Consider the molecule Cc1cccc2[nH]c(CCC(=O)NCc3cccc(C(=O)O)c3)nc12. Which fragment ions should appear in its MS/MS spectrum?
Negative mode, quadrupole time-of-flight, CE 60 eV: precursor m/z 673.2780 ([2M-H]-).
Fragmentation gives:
strong (>30%): 185.071 292.145 336.135
medium (5-30%): 157.077
Collision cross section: 251.5
